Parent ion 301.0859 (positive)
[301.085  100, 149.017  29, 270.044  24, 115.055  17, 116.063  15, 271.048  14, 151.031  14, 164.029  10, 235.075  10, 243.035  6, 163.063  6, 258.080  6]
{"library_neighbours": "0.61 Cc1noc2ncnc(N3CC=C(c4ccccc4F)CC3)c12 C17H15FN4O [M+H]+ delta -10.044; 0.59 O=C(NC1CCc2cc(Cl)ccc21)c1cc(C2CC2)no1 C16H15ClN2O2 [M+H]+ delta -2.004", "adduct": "[M+H]+", "neutral_mass": "300.0778", "candidate_formulas": "C12H13F5O3 (+0.5 ppm), C15H13ClN4O (+2.8 ppm), C9H14F6O4 (-3.3 ppm), C12H13FN2O6 (+9.5 ppm); 57 CHNOPSFCl formulas within 10 ppm", "formula": "C15H13ClN4O", "smiles": "Cc1noc2ncnc(N3CCc4cc(Cl)ccc4C3)c12", "instrument": "Bruker timsTOF Pro 2", "collision_energy": "20/40/60 eV combined", "ccs": "168.8"}
